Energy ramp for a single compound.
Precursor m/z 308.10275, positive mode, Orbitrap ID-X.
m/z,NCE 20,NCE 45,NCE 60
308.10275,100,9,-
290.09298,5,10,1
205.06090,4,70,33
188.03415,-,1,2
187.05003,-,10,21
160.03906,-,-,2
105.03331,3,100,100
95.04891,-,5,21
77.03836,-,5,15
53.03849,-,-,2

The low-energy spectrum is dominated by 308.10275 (C17H14N3O3+), the high-energy spectrum by 105.03331 (C7H5O+).
Q: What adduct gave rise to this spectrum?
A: [M+H]+
Q: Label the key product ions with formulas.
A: 290.09298 C17H12N3O2+, 187.05003 C10H7N2O2+, 105.03331 C7H5O+, 77.03836 C6H5+
Q: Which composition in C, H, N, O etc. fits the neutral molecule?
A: C17H13N3O3
Q: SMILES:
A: O1COc2cc3c(C)nc(NC(=O)c4ccccc4)nc3cc21
Q: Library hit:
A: N-(8-Methyl-[1,3]dioxolo[4,5-g]quinazolin-6-yl)-benzamide
